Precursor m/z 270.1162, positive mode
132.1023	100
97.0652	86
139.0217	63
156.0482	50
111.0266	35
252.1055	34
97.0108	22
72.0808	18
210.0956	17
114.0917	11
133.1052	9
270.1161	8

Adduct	[M+H]+
Formula	C13H19NO3S
Fragments	139.0217 C7H7OS+, 132.1023 C6H14NO2+, 97.0652 C6H9O+
Smiles	CCC(C)(CC(=O)O)NC(=O)CCc1ccsc1
Name	3-methyl-3-[3-(thiophen-3-yl)propanamido]pentanoic acid
Instrument	Bruker timsTOF Pro 2
Collision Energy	20 eV
Ccs	156.7
